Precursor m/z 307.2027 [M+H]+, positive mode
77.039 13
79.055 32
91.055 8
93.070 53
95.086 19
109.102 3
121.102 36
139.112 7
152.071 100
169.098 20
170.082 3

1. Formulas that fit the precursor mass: C14H27FN2O4 (-0.2 ppm), C17H26N2O3 (+3.5 ppm), C15H23FN6 (-4.6 ppm), C12H27ClN6O (+6.3 ppm), C12H24F2N6O (-8.3 ppm); 15 CHNOPSFCl formulas within 10 ppm
2. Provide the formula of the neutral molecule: C17H26N2O3
3. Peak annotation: 152.071 C8H10NO2+; 121.102 C9H13+; 93.070 C7H9+
4. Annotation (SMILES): O1CCC(NC(=O)c2cc(C(C)(C)C)on2)C12CCCCC2
5. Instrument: Bruker timsTOF Pro 2
6. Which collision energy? 40 eV
7. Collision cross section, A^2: 179.8
